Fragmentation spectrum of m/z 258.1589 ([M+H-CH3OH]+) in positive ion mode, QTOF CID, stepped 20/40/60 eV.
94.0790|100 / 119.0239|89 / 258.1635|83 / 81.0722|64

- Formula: C16H23N3O2
- Identify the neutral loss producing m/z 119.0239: C9H17N
- Can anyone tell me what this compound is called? 5-cyano-N-(2,2-diethyl-3-methoxy-4-methylcyclobutyl)-1H-pyrrole-3-carboxamide
- Structural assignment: CCC1(CC)C(NC(=O)c2c[nH]c(C#N)c2)C(C)C1OC
